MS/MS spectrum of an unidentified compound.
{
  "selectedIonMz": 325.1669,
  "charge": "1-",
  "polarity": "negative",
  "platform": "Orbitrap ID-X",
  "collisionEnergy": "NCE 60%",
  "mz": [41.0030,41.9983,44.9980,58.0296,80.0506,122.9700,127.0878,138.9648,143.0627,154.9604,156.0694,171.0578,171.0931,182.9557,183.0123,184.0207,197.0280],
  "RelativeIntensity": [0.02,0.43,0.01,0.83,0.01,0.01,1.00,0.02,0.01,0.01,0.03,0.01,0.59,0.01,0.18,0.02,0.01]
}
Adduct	[M-H]-
Formula	C18H22N4O2
Smiles	CCc1cc(NC(=O)N2CCCC(C(N)=O)C2)c2ccccc2n1
Name	N1-(2-ethylquinolin-4-yl)piperidine-1,3-dicarboxamide
